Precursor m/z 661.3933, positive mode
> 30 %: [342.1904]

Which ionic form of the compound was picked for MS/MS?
[2M+Na]+
Assigned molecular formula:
C16H25N5O2
Molecular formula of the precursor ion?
C32H50N10NaO4+
rdbe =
7
Which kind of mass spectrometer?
Bruker timsTOF Pro 2
Which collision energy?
stepped 20/40/60 eV
Collision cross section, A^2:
253.4
